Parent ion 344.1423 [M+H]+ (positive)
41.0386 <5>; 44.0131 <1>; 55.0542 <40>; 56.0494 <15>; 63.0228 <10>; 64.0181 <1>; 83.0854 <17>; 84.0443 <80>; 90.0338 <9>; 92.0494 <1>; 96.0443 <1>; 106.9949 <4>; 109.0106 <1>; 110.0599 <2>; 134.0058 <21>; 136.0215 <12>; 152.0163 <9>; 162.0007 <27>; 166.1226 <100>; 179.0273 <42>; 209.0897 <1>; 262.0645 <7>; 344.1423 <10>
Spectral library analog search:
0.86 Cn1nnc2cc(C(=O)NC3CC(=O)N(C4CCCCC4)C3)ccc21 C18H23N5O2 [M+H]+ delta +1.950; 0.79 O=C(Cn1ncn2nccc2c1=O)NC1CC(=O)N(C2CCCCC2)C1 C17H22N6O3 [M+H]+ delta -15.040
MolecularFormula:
C18H21N3O2S
Which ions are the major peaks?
179.0273 C8H7N2OS+, 166.1226 C10H16NO+, 84.0443 C4H6NO+
Calc. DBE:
10
Give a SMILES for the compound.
O=C(NC1CC(=O)N(C2CCCCC2)C1)c1cnc2ccsc2c1
Instrument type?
Orbitrap ID-X, MSn scans merged into one pseudo-MS2
Energy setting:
NCE 20/30/40/60 merged
